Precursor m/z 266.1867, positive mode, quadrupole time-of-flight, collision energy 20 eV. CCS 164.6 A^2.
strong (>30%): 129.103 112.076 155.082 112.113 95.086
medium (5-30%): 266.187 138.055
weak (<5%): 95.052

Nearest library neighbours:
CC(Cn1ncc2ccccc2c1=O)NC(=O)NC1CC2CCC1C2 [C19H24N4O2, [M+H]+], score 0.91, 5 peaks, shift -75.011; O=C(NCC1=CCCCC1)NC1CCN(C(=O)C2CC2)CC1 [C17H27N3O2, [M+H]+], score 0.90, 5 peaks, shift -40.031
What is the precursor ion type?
[M+H]+
Give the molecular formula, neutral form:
C14H23N3O2
PRECURSOR_FORMULA:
C14H24N3O2+
Determine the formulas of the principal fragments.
155.082 C7H11N2O2+; 138.055 C7H8NO2+; 129.103 C6H13N2O+; 112.113 C7H14N+; 112.076 C6H10NO+; 95.086 C7H11+
Proposed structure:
NC(=O)C1CCC(NC(=O)NC2CC3CCCC32)C1
Which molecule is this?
rac-(1R,3S)-3-[({bicyclo[3.2.0]heptan-6-yl}carbamoyl)amino]cyclopentane-1-carboxamide
